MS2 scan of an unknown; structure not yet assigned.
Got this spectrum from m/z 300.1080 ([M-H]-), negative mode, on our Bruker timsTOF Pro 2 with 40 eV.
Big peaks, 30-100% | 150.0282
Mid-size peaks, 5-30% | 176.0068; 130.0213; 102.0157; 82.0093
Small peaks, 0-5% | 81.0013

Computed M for [M-H]-: 300.1080 + 1.0073 = 301.1153
Accurate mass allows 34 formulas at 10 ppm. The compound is C12H14F3N5O (+0.8 ppm, 7 rings plus double bonds).
Formulas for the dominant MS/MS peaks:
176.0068 C5HF3N3O-, loss of C7H12N2
150.0282 C4H3F3N3-, loss of C8H10N2O
130.0213 C4H2F2N3-, loss of C8H11FN2O
102.0157 C4H2F2N-, loss of C8H11FN4O
Putative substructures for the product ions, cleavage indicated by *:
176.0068 *C(=O)Nc1cc(C(F)(F)F)n[nH]1
150.0282 *Nc1cc(C(F)(F)F)n[nH]1
Identification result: N-[3-(trifluoromethyl)-1H-pyrazol-5-yl]-2-(1,3,5-trimethyl-1H-pyrazol-4-yl)acetamide (C12H14F3N5O) with SMILES Cc1nn(C)c(C)c1CC(=O)Nc1cc(C(F)(F)F)n[nH]1.
